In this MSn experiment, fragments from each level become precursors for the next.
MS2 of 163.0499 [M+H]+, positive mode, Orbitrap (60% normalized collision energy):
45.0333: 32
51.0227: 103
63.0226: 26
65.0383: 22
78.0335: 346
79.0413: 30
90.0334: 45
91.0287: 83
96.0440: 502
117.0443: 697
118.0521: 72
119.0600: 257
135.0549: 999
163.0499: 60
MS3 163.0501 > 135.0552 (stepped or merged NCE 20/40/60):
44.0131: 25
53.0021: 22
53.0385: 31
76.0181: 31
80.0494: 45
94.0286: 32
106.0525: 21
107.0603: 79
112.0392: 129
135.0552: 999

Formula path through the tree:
C8H7N2O2+ -(CO)-> C7H7N2O+
Formula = C8H6N2O2
Smiles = O=C(O)c1ccc2nccn2c1
